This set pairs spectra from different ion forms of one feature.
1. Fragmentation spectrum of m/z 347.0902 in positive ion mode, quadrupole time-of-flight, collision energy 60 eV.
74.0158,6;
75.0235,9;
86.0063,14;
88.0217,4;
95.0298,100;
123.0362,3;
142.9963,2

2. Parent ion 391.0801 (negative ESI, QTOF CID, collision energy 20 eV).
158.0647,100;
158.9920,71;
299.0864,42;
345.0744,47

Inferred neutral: 346.0829 from 347.0902 as [M+H]+; 346.0819 from 391.0801 as [M+HCOO]-
Formula: C14H19FN2O3S2
Fragments: from the [M+H]+ precursor, 95.0298 C6H4F+; 88.0217 C3H6NS+; 86.0063 C3H4NS+; 75.0235 C6H3+
Smiles: CC(C)(C)NC(=O)C1CSCN1S(=O)(=O)c1cccc(F)c1
Name: N-tert-butyl-3-(3-fluorobenzenesulfonyl)-1,3-thiazolidine-4-carboxamide
